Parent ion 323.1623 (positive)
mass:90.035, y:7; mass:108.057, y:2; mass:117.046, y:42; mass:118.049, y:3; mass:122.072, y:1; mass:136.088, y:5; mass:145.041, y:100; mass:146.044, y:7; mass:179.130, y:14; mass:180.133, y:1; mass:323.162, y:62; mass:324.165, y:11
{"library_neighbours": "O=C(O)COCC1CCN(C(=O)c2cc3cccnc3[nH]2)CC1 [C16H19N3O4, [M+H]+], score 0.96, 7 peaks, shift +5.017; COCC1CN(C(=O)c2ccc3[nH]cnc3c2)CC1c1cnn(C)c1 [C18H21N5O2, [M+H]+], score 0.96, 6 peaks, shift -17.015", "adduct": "[M+H]+", "formula": "C17H18N6O", "smiles": "N1(c2cccnn2)CCCN(C(=O)c2ccc3[nH]cnc3c2)CC1", "name": "5-[4-(pyridazin-3-yl)-1,4-diazepane-1-carbonyl]-1H-1,3-benzodiazole", "instrument": "Bruker timsTOF Pro 2", "collision_energy": "20/40/60 eV combined", "ccs": "173.1"}
